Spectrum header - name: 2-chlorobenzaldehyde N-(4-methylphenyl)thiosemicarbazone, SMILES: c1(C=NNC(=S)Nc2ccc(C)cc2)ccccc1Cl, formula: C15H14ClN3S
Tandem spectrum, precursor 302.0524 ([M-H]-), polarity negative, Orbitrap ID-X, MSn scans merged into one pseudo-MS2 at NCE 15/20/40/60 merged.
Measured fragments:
[57.9755, 3]
[117.0458, 11]
[125.0161, 2]
[130.0536, 2]
[131.0614, 13]
[153.0222, 100]
[165.0490, 2]
[302.0529, 12]
